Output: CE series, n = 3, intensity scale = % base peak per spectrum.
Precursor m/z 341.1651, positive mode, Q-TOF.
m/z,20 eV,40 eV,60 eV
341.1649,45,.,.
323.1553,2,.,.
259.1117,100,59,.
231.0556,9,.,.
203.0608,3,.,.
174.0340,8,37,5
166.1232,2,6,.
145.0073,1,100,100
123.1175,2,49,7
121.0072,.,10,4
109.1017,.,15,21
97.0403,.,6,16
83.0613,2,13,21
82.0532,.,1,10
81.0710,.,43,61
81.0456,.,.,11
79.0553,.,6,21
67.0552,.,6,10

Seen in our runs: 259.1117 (C11H19N2O3S+) tops the low-energy scan, 145.0073 (C4H5N2O2S+) tops the high-energy scan.
Question: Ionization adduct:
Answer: [M+H]+
Question: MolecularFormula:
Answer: C15H24N4O3S
Question: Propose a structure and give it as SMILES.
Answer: Cn1cc(S(=O)(=O)NCC(=O)N2CC(C)(C)C3CCCC32)cn1
